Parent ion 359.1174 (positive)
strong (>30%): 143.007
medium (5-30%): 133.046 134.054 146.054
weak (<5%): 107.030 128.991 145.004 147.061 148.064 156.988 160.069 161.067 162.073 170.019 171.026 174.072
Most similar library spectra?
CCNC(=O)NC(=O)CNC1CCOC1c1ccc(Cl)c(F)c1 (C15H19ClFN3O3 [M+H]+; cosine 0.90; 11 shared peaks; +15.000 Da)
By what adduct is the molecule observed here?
[M+H]+
Candidate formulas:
C16H20ClFN2O4 (+1.6 ppm), C19H19ClF4 (-2.8 ppm), C15H25Cl2FO4 (-3.5 ppm); 103 CHNOPSFCl formulas within 10 ppm
What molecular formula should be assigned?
C16H20ClFN2O4
Fragment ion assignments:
147.061 C10H8F+; 146.054 C10H7F+; 143.007 C7H5ClF+; 134.054 C9H7F+; 133.046 C9H6F+; 128.991 C6H3ClF+; 107.030 C7H4F+
Substance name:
rac-methyl 2-(2-{[(2R,3S)-2-(4-chloro-3-fluorophenyl)oxolan-3-yl]amino}propanamido)acetate
Assigned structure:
COC(=O)CNC(=O)C(C)NC1CCOC1c1ccc(Cl)c(F)c1
MS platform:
Bruker timsTOF Pro 2
Which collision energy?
60 eV
Collision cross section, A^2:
184.8
